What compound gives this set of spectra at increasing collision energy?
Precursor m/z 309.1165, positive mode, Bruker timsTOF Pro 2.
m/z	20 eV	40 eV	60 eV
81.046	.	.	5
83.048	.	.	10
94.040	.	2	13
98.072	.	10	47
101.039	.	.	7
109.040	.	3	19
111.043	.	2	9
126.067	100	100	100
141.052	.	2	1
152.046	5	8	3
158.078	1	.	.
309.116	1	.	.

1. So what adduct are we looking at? [M+H]+
2. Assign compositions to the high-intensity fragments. 126.067 C5H8N3O+, 98.072 C4H8N3+, 94.040 C4H4N3+
3. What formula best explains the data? C14H14F2N4O2
4. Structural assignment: n1(C)ccnc(NC(=O)NCCc2cc(F)cc(F)c2)c1=O
5. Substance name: 1-[2-(3,5-difluorophenyl)ethyl]-3-(4-methyl-3-oxo-3,4-dihydropyrazin-2-yl)urea
